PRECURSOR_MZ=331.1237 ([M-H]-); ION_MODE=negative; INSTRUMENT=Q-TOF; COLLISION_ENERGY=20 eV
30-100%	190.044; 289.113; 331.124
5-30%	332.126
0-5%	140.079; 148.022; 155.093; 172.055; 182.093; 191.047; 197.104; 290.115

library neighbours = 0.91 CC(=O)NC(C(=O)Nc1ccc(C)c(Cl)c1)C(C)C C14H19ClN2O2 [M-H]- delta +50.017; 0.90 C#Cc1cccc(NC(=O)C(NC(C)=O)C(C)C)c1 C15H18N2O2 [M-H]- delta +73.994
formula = C16H20N4O2S
fragments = 289.113 C14H17N4OS-; 190.044 C9H8N3S-
neutral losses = C2H2O (ketene) to 289.113
smiles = CC(=O)NC(C(=O)Nc1nnc(Cc2ccccc2)s1)C(C)C
